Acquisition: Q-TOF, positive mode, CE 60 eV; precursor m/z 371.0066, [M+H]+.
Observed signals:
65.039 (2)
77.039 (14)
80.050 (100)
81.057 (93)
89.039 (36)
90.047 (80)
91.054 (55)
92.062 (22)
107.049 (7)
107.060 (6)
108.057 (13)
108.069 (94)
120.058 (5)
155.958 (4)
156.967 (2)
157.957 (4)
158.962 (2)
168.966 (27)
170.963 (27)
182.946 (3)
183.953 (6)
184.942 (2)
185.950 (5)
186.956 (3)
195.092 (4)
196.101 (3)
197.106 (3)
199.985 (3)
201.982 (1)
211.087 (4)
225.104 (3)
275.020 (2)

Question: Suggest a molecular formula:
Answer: C14H15BrN2O3S
Question: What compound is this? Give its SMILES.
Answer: COc1cc(C)c(Br)cc1S(=O)(=O)Nc1cccc(C)n1
